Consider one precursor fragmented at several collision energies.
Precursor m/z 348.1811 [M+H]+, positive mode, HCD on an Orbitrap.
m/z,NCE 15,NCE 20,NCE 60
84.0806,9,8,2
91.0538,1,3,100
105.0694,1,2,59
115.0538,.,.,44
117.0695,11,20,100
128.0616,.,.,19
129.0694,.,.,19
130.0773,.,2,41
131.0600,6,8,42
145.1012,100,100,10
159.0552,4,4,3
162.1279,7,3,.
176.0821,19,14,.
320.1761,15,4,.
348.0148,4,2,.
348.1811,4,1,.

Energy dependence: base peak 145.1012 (C11H13+) at low CE -> 117.0695 (C9H9+) at high CE.
Write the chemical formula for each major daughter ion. 145.1012 C11H13+; 130.0773 C10H10+; 129.0694 C10H9+; 128.0616 C10H8+; 117.0695 C9H9+; 115.0538 C9H7+; 105.0694 C8H9+; 91.0538 C7H7+. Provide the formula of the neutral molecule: C20H21N5O. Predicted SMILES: CC1(c2ccccc2)CC(NC(=O)Cc2ccc(-n3cnnn3)cc2)C1.
